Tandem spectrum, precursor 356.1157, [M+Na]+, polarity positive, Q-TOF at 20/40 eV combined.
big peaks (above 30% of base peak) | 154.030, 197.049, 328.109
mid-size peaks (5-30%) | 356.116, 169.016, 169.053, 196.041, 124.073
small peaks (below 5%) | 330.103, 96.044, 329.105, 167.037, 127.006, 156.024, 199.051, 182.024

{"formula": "C15H19N5O2S", "smiles": "Cc1ccccc1-n1nnnc1SCC(=O)NCC1CCCO1"}
